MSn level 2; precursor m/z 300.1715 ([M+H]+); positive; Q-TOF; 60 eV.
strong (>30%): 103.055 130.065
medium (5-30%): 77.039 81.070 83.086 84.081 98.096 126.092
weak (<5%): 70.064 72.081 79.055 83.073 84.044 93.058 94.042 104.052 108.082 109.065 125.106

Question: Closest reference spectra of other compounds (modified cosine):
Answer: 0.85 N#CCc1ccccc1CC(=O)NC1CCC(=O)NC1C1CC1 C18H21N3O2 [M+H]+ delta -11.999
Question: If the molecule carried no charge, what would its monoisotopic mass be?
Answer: 299.1634
Question: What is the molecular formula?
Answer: C17H21N3O2
Question: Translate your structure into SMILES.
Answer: CC1(C)NC(=O)CCC1NC(=O)Cc1ccccc1CC#N
Question: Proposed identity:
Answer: 2-[2-(cyanomethyl)phenyl]-N-(2,2-dimethyl-6-oxopiperidin-3-yl)acetamide
